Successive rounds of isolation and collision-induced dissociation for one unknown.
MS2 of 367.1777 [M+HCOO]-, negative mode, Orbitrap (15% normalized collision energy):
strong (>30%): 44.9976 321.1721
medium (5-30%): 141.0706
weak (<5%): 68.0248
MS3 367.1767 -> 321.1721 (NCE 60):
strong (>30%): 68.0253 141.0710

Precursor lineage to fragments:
C20H23N4O3- -(CH2O2)-> C19H21N4O-
1. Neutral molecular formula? C19H22N4O
2. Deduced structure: n1ccn(CC(NC(=O)Cc2cccc3ccccc23)C(C)C)n1
